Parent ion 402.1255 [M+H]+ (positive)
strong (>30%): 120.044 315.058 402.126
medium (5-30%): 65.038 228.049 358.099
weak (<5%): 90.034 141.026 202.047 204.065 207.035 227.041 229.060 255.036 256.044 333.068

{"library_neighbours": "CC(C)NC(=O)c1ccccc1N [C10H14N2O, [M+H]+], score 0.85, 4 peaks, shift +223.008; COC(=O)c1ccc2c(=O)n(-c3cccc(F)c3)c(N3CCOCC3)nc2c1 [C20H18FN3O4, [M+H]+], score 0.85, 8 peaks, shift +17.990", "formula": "C20H17F2N3O4", "precursor_ion": "C20H18F2N3O4+", "fragments": "358.099 C18H14F2N3O3+, 315.058 C16H9F2N2O3+, 255.036 C14H5F2N2O+, 228.049 C13H6F2N2+", "smiles": "COC(=O)c1ccc2c(=O)n(-c3cc(F)cc(F)c3)c(N3CCOCC3)nc2c1", "name": "METHYL 3-(3,5-DIFLUOROPHENYL)-2-(MORPHOLIN-4-YL)-4-OXO-3,4-DIHYDROQUINAZOLINE-7-CARBOXYLATE", "instrument": "Orbitrap ID-X, MSn scans merged into one pseudo-MS2", "collision_energy": "stepped or merged NCE 20/40/45/60"}
